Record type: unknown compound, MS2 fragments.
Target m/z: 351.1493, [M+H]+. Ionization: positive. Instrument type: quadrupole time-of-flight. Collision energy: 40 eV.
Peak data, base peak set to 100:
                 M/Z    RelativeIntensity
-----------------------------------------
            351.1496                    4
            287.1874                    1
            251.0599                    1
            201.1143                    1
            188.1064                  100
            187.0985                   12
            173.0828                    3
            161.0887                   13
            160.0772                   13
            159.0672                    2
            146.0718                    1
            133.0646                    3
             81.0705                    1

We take [M+H]+, so the intact neutral weighs 351.1493 - 1.0073 = 350.1420 Da.
Taking C16H22N4O3S from the 72 candidates at 10 ppm (+2.2 ppm error, RDBE 8).
Reading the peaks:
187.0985 C10H11N4+, loss of C6H12O3S
173.0828 C9H9N4+, loss of C7H14O3S
Substructure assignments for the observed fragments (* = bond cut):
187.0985 *Nc1cccc(-c2nncn2CC)c1
173.0828 *Cn1cnnc1-c1cccc(N*)c1
Compound: C1CCC(CS(=O)(=O)Nc2cccc(-c3nncn3CC)c2)OC1; Formula: C16H22N4O3S
Closely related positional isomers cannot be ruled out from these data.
